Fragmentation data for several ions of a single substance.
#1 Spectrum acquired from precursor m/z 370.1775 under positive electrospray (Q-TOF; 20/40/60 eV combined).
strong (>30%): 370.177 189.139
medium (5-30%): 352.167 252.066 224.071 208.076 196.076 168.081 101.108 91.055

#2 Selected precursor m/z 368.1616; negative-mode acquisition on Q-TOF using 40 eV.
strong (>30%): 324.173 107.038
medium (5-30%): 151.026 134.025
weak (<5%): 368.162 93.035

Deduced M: 369.1702 from 370.1775 as [M+H]+, 369.1689 from 368.1616 as [M-H]-.
Formula: C20H23N3O4
Fragments: from the [M-H]- precursor, 324.173 C19H22N3O2-, 151.026 C7H5NO3-, 134.025 C7H4NO2-, 107.038 C6H5NO-, 93.035 C6H5O-
Smiles: CN1CCN(C(C(=O)Nc2ccc(O)c(C(=O)O)c2)c2ccccc2)CC1
